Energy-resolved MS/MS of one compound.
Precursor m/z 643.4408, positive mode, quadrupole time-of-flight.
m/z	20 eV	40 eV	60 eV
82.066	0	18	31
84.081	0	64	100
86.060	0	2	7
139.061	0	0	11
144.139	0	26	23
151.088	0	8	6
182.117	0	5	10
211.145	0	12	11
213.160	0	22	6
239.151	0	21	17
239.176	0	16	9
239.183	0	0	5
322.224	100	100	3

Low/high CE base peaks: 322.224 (C16H28N5O2+) / 84.081 (C5H10N+).
ADDUCT: [2M+H]+
FRAGMENTS: 322.224 C16H28N5O2+; 239.151 C11H19N4O2+; 144.139 C8H18NO+; 139.061 C5H7N4O+; 84.081 C5H10N+; 82.066 C5H8N+
FORMULA: C16H27N5O2
SMILES: CC(C)CC1COCCN1C(=O)c1cn(C2CCNCC2)nn1
